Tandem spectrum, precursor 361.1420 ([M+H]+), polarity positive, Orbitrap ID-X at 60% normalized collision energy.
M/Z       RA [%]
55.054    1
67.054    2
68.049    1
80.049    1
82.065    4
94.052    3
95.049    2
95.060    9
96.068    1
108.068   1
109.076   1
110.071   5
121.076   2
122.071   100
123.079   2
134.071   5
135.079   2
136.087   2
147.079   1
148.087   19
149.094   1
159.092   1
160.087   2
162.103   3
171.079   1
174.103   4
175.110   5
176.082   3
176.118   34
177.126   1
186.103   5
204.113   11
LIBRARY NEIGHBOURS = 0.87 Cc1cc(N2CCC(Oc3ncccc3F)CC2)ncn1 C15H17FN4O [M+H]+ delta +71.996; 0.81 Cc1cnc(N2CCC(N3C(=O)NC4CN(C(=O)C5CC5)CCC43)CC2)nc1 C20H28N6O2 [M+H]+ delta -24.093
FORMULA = C18H21ClN4O2
PRECURSOR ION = C18H22ClN4O2+
SMILES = COc1ccc(Cl)cc1NC(=O)C1CCN(c2ccc(C)nn2)CC1
NAME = N-(5-chloro-2-methoxyphenyl)-1-(6-methylpyridazin-3-yl)piperidine-4-carboxamide
